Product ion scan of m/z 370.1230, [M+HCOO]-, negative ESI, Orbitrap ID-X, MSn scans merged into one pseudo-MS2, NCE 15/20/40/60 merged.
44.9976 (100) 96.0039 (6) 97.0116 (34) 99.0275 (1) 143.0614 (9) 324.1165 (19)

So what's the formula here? C18H19N3OS
Fragment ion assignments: 324.1165 C18H18N3OS-, 143.0614 C9H7N2-, 97.0116 C5H5S-, 96.0039 C5H4S-
What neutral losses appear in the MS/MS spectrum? CH2O2 (formic acid from the adduct) to 324.1165
What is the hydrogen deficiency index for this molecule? 11
Which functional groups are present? amide; benzene ring; thiophene; imidazole
Report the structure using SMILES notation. c1csc(CC(=O)NCCCn2ccnc2-c2ccccc2)c1
